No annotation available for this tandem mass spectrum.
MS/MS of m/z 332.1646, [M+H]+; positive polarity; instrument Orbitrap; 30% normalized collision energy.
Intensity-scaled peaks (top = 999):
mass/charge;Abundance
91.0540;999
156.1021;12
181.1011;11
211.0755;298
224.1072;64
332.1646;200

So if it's [M+H]+, the molecule itself is 332.1646 - 1.0073 = 331.1573 Da.
Formula: C22H21NO2, +0.3 ppm, RDBE 13 (one of 21 candidates at 5 ppm).
Given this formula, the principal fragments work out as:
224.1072 C15H14NO+, loss of C7H8O
211.0755 C14H11O2+, loss of C8H11N
91.0540 C7H7+, loss of C15H15NO2; benzyl/tropylium
The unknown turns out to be N-benzyl-4-(benzyloxy)-N-methylbenzamide; its formula is C22H21NO2 and its SMILES is CN(Cc1ccccc1)C(=O)c1ccc(OCc2ccccc2)cc1.
